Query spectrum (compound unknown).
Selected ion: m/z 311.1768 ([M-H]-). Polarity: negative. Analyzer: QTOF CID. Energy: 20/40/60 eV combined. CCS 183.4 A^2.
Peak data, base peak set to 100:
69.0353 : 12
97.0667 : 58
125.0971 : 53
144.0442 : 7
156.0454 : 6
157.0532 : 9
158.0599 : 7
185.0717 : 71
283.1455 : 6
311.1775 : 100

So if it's [M-H]-, the molecule itself is 311.1768 + 1.0073 = 312.1841 Da.
Candidate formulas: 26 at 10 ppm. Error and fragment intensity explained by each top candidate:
C10H26FN6O2P +0.6 ppm, 68%
C19H24N2O2 +1.0 ppm, 68%
C9H22F2N8O2 +2.2 ppm, 64%
Fragment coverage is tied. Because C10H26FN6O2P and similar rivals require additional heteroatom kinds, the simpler C19H24N2O2 is chosen (+1.0 ppm; RDBE 9).
Explained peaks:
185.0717 C11H9N2O-, loss of C8H14O
158.0599 C10H8NO-, loss of C9H15NO
157.0532 C10H7NO-, loss of C9H16NO
144.0442 C9H6NO-, loss of C10H17NO
125.0971 C8H13O-, loss of C11H10N2O
97.0667 C6H9O-, loss of C13H14N2O
69.0353 C4H5O-, loss of C15H18N2O
We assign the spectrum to 4-{[({1'-hydroxy-[1,1'-bi(cyclobutane)]-1-yl}methyl)amino]methyl}-1,2-dihydroisoquinolin-1-one, formula C19H24N2O2, SMILES O=c1[nH]cc(CNCC2(C3(O)CCC3)CCC2)c2ccccc12.
